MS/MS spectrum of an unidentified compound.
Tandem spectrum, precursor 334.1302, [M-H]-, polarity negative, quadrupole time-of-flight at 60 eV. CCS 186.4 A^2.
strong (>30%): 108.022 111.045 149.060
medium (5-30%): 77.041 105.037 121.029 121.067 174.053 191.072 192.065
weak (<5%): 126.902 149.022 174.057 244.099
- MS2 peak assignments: 192.065 C10H10NO3-; 149.060 C9H9O2-; 121.029 C7H5O2-; 111.045 C6H7O2-; 108.022 C6H4O2-
- Fragment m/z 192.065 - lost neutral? C7H10O3
- Candidate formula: C17H21NO6
- Can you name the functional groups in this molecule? carboxylic acid; amide; benzene ring
- Inferred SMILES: O=C(O)CC1(NC(=O)c2ccc3c(c2)OCCCO3)CCOCC1
